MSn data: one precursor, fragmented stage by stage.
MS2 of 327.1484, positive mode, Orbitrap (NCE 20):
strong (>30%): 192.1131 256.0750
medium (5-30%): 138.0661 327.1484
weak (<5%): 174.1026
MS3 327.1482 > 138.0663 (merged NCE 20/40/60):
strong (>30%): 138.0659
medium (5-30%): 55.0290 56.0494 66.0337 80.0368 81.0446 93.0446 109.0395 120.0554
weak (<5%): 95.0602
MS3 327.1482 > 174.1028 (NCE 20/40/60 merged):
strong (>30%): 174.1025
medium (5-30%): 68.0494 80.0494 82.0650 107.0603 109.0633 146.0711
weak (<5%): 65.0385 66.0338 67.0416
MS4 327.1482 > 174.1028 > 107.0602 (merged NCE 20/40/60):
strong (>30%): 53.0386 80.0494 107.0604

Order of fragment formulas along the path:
C14H23N4O3S+ -(C8H15NO2S)-> C6H8N3O+
C14H23N4O3S+ -(C4H11NO3S)-> C10H12N3+
Q: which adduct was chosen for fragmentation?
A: [M+H]+
Q: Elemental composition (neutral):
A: C14H22N4O3S
Q: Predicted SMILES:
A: C1CCCN1S(=O)(=O)C1CCN(c2nccc(CO)n2)CC1
